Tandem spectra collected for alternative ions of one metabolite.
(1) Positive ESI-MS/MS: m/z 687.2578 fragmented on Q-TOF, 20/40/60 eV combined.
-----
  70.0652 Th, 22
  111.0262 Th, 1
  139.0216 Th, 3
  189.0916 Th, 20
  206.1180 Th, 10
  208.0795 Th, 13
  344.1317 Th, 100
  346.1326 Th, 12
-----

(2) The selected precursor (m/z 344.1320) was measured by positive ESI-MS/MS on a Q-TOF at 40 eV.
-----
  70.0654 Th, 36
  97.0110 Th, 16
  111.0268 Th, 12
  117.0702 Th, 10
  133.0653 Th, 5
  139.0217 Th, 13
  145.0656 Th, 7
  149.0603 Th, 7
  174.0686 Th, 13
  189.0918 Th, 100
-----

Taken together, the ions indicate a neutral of 343.1253 from 687.2578 as [2M+H]+, 343.1247 from 344.1320 as [M+H]+.
1. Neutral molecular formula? C19H21NO3S
2. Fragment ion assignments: from the [2M+H]+ precursor, 344.1317 C19H22NO3S+, 208.0795 C11H14NOS+, 206.1180 C12H16NO2+, 189.0916 C12H13O2+, 70.0652 C4H8N+
3. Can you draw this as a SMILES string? O=C(CCc1ccsc1)N1CCCC1c1cccc2c1OCCO2
